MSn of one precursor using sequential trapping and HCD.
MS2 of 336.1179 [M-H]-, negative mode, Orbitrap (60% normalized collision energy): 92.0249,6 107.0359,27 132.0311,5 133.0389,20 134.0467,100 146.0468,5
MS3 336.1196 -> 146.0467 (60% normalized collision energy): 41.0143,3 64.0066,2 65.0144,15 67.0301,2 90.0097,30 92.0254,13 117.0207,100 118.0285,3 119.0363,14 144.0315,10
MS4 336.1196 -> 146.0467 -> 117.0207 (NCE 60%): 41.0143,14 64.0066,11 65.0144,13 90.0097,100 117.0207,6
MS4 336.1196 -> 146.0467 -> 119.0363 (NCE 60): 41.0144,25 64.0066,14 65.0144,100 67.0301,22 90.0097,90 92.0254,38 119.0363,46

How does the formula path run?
C14H13F3N7- -(C8H9F3N2)-> C6H4N5- -(CH3N)-> C5HN4-
C14H13F3N7- -(C8H9F3N2)-> C6H4N5- -(CHN)-> C5H3N4-
formula	C14H14F3N7
smiles	FC(F)(F)c1nc(CNc2ncnc3nc[nH]c23)c2n1CCCC2
